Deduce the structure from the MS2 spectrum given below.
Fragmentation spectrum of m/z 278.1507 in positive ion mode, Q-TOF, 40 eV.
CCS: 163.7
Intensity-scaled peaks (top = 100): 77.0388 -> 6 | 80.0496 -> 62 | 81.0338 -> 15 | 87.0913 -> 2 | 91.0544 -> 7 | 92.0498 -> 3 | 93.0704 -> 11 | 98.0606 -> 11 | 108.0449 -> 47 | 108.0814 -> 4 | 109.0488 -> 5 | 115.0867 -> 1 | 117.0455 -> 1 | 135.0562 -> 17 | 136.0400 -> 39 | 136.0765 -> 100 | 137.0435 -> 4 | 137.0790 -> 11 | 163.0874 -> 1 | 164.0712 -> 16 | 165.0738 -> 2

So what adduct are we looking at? [M+H]+. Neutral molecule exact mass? 277.1426. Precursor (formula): C14H20N3O3+. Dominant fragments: 136.0765 C8H10NO+, 136.0400 C7H6NO2+, 135.0562 C7H7N2O+, 108.0449 C6H6NO+, 80.0496 C5H6N+. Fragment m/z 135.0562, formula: C7H7N2O+. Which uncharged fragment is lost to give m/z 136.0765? C6H10N2O2. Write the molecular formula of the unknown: C14H19N3O3. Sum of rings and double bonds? 7. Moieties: amide; lactam; pyridine. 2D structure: CCOc1cccc(CC(=O)NC2(C)CCNC2=O)n1.
